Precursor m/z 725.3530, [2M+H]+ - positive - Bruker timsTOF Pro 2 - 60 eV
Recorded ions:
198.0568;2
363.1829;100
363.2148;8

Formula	C21H22N4O2
Precursor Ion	C42H45N8O4+
Fragments	363.1829 C21H23N4O2+
Smiles	Cn1nccc1C1CCCCN1C(=O)c1cccc(Oc2ccncc2)c1
